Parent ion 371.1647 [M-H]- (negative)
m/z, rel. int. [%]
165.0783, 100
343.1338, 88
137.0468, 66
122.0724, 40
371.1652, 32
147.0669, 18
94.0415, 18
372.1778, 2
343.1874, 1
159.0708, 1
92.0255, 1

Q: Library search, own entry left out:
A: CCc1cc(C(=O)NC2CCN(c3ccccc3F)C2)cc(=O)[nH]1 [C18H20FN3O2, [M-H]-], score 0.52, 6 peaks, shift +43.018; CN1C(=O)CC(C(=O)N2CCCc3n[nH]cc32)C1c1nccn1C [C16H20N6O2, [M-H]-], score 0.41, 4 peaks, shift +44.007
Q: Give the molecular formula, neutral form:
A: C20H25ClN4O
Q: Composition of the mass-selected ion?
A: C20H24ClN4O-
Q: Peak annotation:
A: 343.1338 C18H20ClN4O-; 165.0783 C7H9N4O-; 147.0669 C7H7N4-; 137.0468 C5H5N4O-; 122.0724 C6H8N3-
Q: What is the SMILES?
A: O=C(NC1CCCCCC1c1ccc(Cl)cc1)c1cnn2c1NCCC2
Q: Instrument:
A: Bruker timsTOF Pro 2
Q: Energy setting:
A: 40 eV
Q: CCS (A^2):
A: 192.4
